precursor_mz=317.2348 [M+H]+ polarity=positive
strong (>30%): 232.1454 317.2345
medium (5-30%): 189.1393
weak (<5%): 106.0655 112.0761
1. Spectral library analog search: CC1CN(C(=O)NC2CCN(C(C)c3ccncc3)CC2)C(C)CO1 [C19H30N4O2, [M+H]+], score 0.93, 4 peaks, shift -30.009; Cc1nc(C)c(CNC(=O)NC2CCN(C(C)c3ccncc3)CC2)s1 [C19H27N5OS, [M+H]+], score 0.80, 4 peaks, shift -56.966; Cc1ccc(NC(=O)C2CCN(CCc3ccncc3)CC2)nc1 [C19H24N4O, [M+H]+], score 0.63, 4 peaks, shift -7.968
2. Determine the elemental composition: C18H28N4O
3. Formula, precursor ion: C18H29N4O+
4. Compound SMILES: C=C(C)CN(C)C(=O)NC1CCN(C(C)c2ccncc2)CC1
5. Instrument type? Bruker timsTOF Pro 2
6. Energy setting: 20 eV
7. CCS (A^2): 177.7
